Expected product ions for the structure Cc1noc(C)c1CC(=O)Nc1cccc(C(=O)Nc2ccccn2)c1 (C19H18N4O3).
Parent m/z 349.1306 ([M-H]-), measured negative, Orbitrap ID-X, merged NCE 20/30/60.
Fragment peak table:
mass/charge, Abund, annotation
41.9981, 9, CNO-
67.0184, 4, C4H3O-
69.0340, 10, 
83.0497, 3, 
92.0500, 8, C6H6N-
110.0607, 41, C6H8NO-
136.0401, 8, C7H6NO2-
212.0823, 15, C12H10N3O-
238.0617, 37, C13H8N3O2-
303.0909, 9, 
308.1037, 3, 
349.1301, 100, C19H17N4O3-
